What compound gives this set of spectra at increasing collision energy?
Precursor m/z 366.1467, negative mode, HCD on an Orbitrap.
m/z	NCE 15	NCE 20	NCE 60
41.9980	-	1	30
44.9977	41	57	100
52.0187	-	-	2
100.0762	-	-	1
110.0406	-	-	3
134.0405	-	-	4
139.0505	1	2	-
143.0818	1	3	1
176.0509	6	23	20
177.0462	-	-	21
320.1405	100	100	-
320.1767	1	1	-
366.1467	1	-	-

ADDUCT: [M+HCOO]-
FORMULA: C16H20FN3O3
SMILES: O=C(NC1CC(=O)N(c2cccc(F)c2)C1)N1CCC(O)CC1
